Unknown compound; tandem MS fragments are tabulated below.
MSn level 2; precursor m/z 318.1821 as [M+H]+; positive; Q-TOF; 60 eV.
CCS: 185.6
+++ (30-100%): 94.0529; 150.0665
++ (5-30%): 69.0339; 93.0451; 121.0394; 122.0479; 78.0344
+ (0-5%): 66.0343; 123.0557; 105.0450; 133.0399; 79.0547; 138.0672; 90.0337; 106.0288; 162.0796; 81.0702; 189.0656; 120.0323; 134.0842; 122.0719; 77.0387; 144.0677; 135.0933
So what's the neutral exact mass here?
317.1739
Identify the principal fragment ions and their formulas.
150.0665 C7H8N3O+, 121.0394 C6H5N2O+, 94.0529 C5H6N2+, 93.0451 C5H5N2+, 69.0339 C4H5O+
Neutral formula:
C17H23N3O3
Groups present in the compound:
amide; methoxy; pyridine
Any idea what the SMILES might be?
COCCC1(C)CN(C(=O)c2ccnc(NC(=O)C3CC3)c2)C1
Proper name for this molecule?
N-{4-[3-(2-methoxyethyl)-3-methylazetidine-1-carbonyl]pyridin-2-yl}cyclopropanecarboxamide
